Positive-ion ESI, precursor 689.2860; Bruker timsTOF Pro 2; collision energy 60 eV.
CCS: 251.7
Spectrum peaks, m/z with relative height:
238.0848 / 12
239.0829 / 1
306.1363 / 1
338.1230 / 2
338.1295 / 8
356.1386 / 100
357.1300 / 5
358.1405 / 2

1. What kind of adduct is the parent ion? [2M+Na]+
2. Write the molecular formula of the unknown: C20H19N3O2
3. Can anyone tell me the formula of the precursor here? C40H38N6NaO4+
4. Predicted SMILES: N#Cc1cccc(NC(=O)C(c2ccccc2)N2CCCCC2=O)c1
